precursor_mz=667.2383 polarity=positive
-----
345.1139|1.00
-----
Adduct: [2M+Na]+
Formula: C15H16F2N4O2
Rdbe: 9
Instrument: Bruker timsTOF Pro 2
Collision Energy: 40 eV
Ccs: 244.3
